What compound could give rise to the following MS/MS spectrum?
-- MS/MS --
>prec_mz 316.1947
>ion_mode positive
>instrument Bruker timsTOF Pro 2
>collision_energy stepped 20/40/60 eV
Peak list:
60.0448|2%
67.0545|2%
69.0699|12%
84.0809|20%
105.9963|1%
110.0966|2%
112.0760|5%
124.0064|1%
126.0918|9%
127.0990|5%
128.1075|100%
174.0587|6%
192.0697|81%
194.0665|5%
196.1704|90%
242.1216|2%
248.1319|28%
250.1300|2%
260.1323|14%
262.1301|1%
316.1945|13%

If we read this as [M+H]+, the neutral should be 316.1947 - 1.0073 = 315.1874 Da.
Note: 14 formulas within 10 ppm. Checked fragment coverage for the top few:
C14H23F2N5O +1.1 ppm, 90%
C16H29NO3S +1.9 ppm, 98%
C17H22FN5 +4.8 ppm, 67%
C9H26FN7O2S +6.8 ppm, 70%
C16H26FNO4 +9.0 ppm, 75%
Fragment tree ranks C16H29NO3S first (+1.9 ppm, RDBE 3).
Fragment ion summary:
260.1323 C12H22NO3S+, loss of butene (C4H8)
248.1319 C11H22NO3S+, loss of C5H8
196.1704 C12H22NO+, loss of C4H8O2S
192.0697 C7H14NO3S+, loss of C9H16
174.0587 C7H12NO2S+, loss of C9H18O
128.1075 C7H14NO+, loss of C9H16O2S
126.0918 C7H12NO+, loss of C9H18O2S
84.0809 C5H10N+, loss of C11H20O3S
69.0699 C5H9+, loss of C11H21NO3S
Identified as N,N-dicyclopentyl-2-(2-methylpropane-2-sulfonyl)acetamide (C16H29NO3S); SMILES: C1CCCC1N(C(=O)CS(=O)(=O)C(C)(C)C)C1CCCC1
